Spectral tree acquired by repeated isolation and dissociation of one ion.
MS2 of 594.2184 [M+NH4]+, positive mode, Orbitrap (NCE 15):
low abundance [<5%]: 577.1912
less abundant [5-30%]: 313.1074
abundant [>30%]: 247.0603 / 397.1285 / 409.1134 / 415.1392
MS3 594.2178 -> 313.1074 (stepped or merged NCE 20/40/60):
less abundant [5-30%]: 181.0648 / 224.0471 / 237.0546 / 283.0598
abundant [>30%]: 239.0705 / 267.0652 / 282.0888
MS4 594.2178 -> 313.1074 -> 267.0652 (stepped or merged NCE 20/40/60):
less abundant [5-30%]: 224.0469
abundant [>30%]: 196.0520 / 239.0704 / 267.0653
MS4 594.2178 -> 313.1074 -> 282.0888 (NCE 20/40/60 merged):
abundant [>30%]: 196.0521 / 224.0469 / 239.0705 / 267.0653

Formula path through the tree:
C28H36NO13+ -(C10H19NO8)-> C18H17O5+ -(C2H6O)-> C16H11O4+
C28H36NO13+ -(C10H19NO8)-> C18H17O5+ -(CH3O)-> C17H14O4+
1. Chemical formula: C28H32O13
2. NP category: Shikimates and Phenylpropanoids; Lignans
3. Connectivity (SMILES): COc1cc(C2c3cc4c(c(OC5OC(CO)C(O)C(O)C5O)c3CC3COC(=O)C32)OCO4)cc(OC)c1OC
4. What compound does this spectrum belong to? (-)-beta-Peltatin-5-o-beta-D-glucopyranoside
